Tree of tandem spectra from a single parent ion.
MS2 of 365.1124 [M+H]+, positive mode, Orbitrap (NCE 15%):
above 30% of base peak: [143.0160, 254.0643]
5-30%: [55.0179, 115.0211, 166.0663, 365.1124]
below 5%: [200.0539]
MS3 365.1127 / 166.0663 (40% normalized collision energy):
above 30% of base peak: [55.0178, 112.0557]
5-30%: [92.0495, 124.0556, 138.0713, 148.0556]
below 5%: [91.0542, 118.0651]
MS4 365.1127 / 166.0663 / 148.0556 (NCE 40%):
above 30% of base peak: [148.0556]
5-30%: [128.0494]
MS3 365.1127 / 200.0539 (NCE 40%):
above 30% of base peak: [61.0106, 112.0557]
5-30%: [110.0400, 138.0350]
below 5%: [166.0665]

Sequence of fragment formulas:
C18H19F2N2O2S+, minus C9H10FNOS gives C9H9FNO+, minus H2O gives C9H7FN+
C18H19F2N2O2S+, minus C9H8FNO gives C9H11FNOS+
Elemental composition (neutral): C18H18F2N2O2S. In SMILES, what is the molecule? O=C(CCSCCC(=O)Nc1cccc(F)c1)Nc1cccc(F)c1. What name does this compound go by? 3-{[3-(3-fluoroanilino)-3-oxopropyl]sulfanyl}-N-(3-fluorophenyl)propanamide.
